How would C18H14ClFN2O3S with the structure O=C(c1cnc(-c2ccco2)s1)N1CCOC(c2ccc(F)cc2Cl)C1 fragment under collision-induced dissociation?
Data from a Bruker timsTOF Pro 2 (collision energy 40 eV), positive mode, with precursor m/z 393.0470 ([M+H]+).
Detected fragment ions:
s, over 30%: 393.0474
m, 5 to 30%: 110.9909; 150.0020; 152.0174; 178.0013; 180.0119; 365.0535
w, up to 5%: 143.0068
CCS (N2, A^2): 188.1
